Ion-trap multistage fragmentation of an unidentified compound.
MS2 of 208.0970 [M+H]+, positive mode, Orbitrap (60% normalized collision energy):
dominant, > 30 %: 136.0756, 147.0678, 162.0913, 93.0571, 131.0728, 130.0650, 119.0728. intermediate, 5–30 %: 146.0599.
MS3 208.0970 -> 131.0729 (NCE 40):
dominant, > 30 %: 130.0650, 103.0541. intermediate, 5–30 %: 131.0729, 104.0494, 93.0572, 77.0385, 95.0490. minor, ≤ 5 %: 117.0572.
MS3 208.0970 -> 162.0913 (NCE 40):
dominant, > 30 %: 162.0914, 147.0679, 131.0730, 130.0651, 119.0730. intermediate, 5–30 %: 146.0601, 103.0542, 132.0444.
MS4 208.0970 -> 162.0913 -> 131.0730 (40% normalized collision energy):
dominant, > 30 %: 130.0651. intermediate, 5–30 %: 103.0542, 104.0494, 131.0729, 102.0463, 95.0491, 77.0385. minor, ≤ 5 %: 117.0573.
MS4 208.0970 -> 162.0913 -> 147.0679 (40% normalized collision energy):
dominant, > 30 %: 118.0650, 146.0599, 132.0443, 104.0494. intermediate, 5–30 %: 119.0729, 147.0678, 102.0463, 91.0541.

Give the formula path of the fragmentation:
C11H14NO3+ -(C2H5O3)-> C9H9N+
C11H14NO3+ -(CH2O2)-> C10H12NO+ -(CH3O)-> C9H9N+
C11H14NO3+ -(CH2O2)-> C10H12NO+ -(CH3)-> C9H9NO+
- Empirical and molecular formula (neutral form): C11H13NO3
- Report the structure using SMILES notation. COc1ccc2c(c1)NC(C(=O)O)CC2
